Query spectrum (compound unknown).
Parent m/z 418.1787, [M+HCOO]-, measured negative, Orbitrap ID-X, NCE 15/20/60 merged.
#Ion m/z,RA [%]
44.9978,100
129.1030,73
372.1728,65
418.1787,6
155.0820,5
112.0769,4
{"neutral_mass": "373.1802", "fragments": "372.1728 C20H23FN3O3-; 155.0820 C7H11N2O2-; 129.1030 C6H13N2O-; 112.0769 C6H10NO-", "formula": "C20H24FN3O3", "rdbe": "10", "groups": "amide; urea; benzene ring; aryl fluoride", "smiles": "CCCNC(=O)C(C)NC(=O)NCc1cccc(Oc2ccccc2F)c1"}
